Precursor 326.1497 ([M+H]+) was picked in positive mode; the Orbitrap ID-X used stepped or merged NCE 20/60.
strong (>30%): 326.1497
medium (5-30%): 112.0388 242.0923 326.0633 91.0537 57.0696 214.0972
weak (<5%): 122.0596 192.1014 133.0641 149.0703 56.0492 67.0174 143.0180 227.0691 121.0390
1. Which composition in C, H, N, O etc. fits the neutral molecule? C18H19N3O3
2. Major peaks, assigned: 242.0923 C13H12N3O2+, 214.0972 C12H12N3O+, 192.1014 C11H14NO2+, 122.0596 C7H8NO+, 91.0537 C7H7+, 57.0696 C4H9+
3. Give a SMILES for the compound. Cc1cc(NC(=O)CC(C)C)cc(-c2nc3ncccc3o2)c1O
